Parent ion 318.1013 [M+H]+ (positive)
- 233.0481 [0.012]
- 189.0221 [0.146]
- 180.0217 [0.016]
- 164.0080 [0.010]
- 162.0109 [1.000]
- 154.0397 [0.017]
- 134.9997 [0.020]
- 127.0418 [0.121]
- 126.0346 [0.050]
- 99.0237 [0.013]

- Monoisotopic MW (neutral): 317.0931
- Formula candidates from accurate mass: C9H15F4N5OS (+2.1 ppm), C7H18ClFN7O2P (+2.5 ppm), C16H16ClN3O2 (+2.9 ppm), C14H12FN5O3 (+5.1 ppm), C8H17F2N5O4S (-9.2 ppm); 55 CHNOPSFCl formulas within 10 ppm
- From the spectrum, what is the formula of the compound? C16H16ClN3O2
- Structure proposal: c1(C(=O)N2CCNC(=O)CC2C)ccc2ccc(Cl)cc2n1
- Which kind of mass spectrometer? Bruker timsTOF Pro 2
- Energy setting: 60 eV
- CCS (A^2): 169.0
